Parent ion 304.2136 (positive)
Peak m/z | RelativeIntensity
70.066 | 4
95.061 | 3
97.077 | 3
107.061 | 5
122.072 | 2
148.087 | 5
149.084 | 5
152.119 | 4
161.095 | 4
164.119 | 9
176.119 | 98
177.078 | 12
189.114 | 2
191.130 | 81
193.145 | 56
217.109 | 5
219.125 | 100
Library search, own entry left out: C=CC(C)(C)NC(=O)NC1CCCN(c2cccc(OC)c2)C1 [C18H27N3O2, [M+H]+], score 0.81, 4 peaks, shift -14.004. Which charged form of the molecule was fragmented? [M+H]+. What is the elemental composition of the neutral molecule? C16H25N5O. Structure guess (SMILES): Cc1cc(CNC(=O)NC2CC2(C)C)nc(N2CCCC2)n1. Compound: 3-[(1S)-2,2-dimethylcyclopropyl]-1-{[6-methyl-2-(pyrrolidin-1-yl)pyrimidin-4-yl]methyl}urea. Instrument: Bruker timsTOF Pro 2. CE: 40 eV. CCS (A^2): 183.2.
